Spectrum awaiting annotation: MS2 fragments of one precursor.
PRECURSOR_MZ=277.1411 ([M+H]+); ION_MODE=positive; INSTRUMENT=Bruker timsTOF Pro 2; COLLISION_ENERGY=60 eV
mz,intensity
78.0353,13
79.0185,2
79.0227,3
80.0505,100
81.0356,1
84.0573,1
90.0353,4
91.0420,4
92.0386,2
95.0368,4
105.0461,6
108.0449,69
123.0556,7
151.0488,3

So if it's [M+H]+, the molecule itself is 277.1411 - 1.0073 = 276.1338 Da.
formula_candidates=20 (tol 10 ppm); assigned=C12H16N6O2; error=+1.3 ppm; rdbe=8
Fragment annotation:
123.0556 C6H7N2O+, loss of C6H10N4O
108.0449 C6H6NO+, loss of C6H11N5O
105.0461 C6H5N2+, loss of C6H12N4O2
91.0420 C6H5N+, loss of C6H12N5O2
90.0353 C6H4N+, loss of C6H13N5O2
80.0505 C5H6N+, loss of C7H11N5O2
78.0353 C5H4N+, loss of C7H13N5O2
Explained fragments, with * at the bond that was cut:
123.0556 *NCc1ccc(O*)nc1
108.0449 *Cc1ccc(O*)nc1
105.0461 *NCc1ccc(*)nc1
91.0420 *Cc1ccc(*)nc1
Identification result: N-{[6-(propan-2-yloxy)pyridin-3-yl]methyl}-2-(1H-1,2,3,4-tetrazol-1-yl)acetamide (C12H16N6O2) with SMILES CC(C)Oc1ccc(CNC(=O)Cn2cnnn2)cn1.
